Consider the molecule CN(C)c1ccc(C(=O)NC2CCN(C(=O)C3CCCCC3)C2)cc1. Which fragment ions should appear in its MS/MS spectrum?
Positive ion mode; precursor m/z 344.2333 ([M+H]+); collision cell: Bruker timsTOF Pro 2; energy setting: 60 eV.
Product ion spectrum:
# +++ (above 30% of base peak)
148.0762
# ++ (5-30%)
77.0392, 79.0558, 91.0552, 103.0548, 104.0492, 105.0588, 120.0813
# + (below 5%)
83.0865, 118.0659, 119.0742
Ion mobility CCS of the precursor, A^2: 192.0
